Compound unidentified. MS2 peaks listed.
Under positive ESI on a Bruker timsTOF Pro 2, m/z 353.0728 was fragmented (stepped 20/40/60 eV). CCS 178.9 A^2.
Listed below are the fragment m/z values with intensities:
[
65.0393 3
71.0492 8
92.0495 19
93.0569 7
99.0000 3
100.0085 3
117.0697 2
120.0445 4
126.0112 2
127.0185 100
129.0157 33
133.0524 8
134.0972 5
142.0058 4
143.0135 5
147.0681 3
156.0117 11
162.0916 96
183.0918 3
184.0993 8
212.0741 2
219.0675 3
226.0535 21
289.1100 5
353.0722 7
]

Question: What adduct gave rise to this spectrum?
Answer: [M+H]+
Question: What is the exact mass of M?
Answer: 352.0648
Question: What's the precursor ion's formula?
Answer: C16H18ClN2O3S+
Question: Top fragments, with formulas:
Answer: 226.0535 C10H12NO3S+; 162.0916 C10H12NO+; 156.0117 C6H6NO2S+; 134.0972 C9H12N+; 127.0185 C9H3O+; 93.0569 C6H7N+; 92.0495 C6H6N+; 71.0492 C4H7O+
Question: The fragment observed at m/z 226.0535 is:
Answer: C10H12NO3S+
Question: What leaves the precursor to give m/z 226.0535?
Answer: C6H6ClN
Question: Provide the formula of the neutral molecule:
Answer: C16H17ClN2O3S
Question: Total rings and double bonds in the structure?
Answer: 9
Question: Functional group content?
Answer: amide, aniline nitrogen, sulfonamide, benzene ring, aryl chloride
Question: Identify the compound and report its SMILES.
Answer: CCCC(=O)Nc1cccc(S(=O)(=O)Nc2cccc(Cl)c2)c1
Question: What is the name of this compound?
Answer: N-{3-[(3-chlorophenyl)sulfamoyl]phenyl}butanamide
